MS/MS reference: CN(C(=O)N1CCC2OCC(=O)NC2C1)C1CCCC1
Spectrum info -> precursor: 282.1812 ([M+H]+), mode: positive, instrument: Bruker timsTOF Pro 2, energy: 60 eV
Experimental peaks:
80.0501 100 C5H6N+
82.0660 92 C5H8N+
123.0558 83 C6H7N2O+
97.0401 60 C4H5N2O+
125.0716 35 C6H9N2O+
127.0511 26 C5H7N2O2+
69.0710 24 C5H9+
69.0455 24 C3H5N2+
Ion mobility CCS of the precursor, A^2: 164.6
